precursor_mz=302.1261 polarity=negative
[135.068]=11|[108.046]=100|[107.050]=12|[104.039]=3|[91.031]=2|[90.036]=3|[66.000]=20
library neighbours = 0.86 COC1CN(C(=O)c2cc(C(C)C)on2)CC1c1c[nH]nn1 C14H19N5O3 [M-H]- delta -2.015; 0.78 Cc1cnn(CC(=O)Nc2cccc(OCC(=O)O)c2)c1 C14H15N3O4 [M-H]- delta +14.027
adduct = [M-H]-
neutral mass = 303.1331
formula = C14H17N5O3
precursor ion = C14H16N5O3-
fragments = 135.068 C6H7N4-, 108.046 C6H6NO-, 66.000 C3NO-
smiles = COC1CN(C(=O)c2cc(C3CC3)on2)CC1c1c[nH]nn1
name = 4-[(3S,4S)-1-(5-cyclopropyl-1,2-oxazole-3-carbonyl)-4-methoxypyrrolidin-3-yl]-1H-1,2,3-triazole
instrument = Bruker timsTOF Pro 2
collision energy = 60 eV
ccs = 170.7
